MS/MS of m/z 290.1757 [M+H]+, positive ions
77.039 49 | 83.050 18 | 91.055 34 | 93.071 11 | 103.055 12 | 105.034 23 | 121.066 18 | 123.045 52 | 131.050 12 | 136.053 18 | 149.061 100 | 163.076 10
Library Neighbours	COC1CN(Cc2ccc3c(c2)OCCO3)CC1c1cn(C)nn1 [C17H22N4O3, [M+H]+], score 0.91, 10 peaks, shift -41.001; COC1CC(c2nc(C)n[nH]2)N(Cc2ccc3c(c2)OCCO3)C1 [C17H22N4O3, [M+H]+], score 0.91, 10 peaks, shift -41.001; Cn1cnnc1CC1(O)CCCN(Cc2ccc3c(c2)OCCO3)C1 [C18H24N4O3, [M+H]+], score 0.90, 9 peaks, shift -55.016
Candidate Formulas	C14H24FNO4 (-1.8 ppm), C17H23NO3 (+2.2 ppm), C7H21F2N7O3 (+3.6 ppm), C11H24N5O2P (+5.7 ppm), C14H27NO3S (-9.5 ppm); 11 CHNOPSFCl formulas within 10 ppm
Formula	C17H23NO3
Precursor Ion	C17H24NO3+
Diagnostic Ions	77.039 = phenyl
Smiles	CC1CC1C(=O)NCC(C)(C)c1ccc2c(c1)OCCO2
Instrument	Bruker timsTOF Pro 2
Collision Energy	60 eV
Ccs	167.3
